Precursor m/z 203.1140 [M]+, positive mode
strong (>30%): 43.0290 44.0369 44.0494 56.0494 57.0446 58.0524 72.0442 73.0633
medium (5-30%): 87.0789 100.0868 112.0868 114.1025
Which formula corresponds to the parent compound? C7H15N4O3+. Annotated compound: (+)-Dinotefuran. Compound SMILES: CN=C(NCC1CCOC1)N[N+](=O)O. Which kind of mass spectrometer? Orbitrap ID-X. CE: 60% (normalized).
